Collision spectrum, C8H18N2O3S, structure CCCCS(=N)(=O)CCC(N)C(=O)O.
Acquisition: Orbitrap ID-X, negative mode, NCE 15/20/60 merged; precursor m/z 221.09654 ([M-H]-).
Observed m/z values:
   Ion m/z  rel. int.
  61.97013      0.456
  63.96197      0.034
  63.98579      0.045
  77.96506      0.221
  78.97287      0.336
  79.95690      0.062
 120.04846      1.000
 221.09603      0.260
